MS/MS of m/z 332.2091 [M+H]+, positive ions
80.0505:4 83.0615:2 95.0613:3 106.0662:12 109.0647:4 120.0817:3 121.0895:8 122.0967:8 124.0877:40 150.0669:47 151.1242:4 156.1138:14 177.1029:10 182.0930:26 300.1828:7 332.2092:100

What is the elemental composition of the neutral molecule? C17H25N5O2
Sum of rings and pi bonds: 8
Please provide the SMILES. COCCc1cc(NC(=O)NCC(C)(C)c2ccncc2)n(C)n1
Give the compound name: 3-[3-(2-methoxyethyl)-1-methyl-1H-pyrazol-5-yl]-1-[2-methyl-2-(pyridin-4-yl)propyl]urea
Instrument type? Bruker timsTOF Pro 2
CE: stepped 20/40/60 eV
CCS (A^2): 171.7
